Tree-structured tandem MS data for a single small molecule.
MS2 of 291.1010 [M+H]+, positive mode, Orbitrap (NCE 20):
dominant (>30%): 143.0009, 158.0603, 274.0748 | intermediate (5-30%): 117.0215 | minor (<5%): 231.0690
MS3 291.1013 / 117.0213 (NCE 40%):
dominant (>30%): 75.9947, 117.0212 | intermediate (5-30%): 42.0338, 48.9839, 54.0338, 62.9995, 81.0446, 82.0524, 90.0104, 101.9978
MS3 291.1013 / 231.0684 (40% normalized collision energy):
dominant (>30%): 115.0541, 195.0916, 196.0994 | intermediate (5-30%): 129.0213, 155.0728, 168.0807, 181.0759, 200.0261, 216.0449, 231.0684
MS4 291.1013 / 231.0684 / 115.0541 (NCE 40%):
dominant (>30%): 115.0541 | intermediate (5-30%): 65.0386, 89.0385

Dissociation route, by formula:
C14H16ClN4O+, minus C10H10N2O gives C4H6ClN2+
C14H16ClN4O+, minus CH4N2O gives C13H12ClN2+, minus C4H5ClN2 gives C9H7+
- What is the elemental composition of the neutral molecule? C14H15ClN4O
- Candidate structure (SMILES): Cn1ncc(Cl)c1C(=O)NC1Cc2ccccc2C1N
